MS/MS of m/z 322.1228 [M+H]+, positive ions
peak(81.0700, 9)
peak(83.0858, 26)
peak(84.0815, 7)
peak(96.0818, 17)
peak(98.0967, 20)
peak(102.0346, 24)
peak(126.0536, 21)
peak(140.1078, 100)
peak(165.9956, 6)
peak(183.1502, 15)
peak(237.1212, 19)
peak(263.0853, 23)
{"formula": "C15H19N3O3S", "smiles": "CNC(=O)C1(NS(=O)(=O)c2ccc(C#N)cc2)CCCCC1", "instrument": "Bruker timsTOF Pro 2", "collision_energy": "20/40/60 eV combined", "ccs": "174.7"}
